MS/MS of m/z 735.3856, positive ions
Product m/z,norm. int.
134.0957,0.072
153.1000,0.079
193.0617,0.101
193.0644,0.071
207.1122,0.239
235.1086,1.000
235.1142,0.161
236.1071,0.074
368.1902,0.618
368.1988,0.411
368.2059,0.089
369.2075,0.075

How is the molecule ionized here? [2M+H]+. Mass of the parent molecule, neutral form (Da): 367.1896. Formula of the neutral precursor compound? C21H25N3O3. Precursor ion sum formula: C42H51N6O6+. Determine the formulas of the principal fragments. 368.1988 C21H26N3O3+; 235.1086 C12H15N2O3+; 207.1122 C11H15N2O2+; 193.0617 C9H9N2O3+; 134.0957 C9H12N+. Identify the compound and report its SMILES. CCCn1cc(NC(=O)C2CC(=O)N(CCc3ccccc3)C2)ccc1=O. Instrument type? Bruker timsTOF Pro 2. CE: 60 eV. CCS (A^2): 283.7.
